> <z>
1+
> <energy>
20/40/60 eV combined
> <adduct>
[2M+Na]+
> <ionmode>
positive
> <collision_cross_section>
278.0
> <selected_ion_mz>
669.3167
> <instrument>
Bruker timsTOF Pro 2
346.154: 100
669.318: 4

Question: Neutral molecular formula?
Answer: C19H21N3O2
